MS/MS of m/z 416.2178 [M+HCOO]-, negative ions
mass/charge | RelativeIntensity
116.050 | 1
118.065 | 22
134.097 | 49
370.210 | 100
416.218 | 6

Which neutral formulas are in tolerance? C14H34FN5OS2 (+1.9 ppm), C19H28F3N3O (+3.1 ppm), C13H30FN5O6 (+4.3 ppm); 39 CHNOPSFCl formulas within 10 ppm. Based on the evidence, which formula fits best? C19H28F3N3O. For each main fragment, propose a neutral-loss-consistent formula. 370.210 C19H27F3N3O-; 134.097 C9H12N-; 118.065 C8H8N-. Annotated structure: CC(C)C(C(=O)NCCC1CCN(CC(F)(F)F)CC1)c1cccnc1. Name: 3-methyl-2-(pyridin-3-yl)-N-{2-[1-(2,2,2-trifluoroethyl)piperidin-4-yl]ethyl}butanamide. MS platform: Bruker timsTOF Pro 2. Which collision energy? 20/40/60 eV combined. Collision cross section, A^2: 197.4.
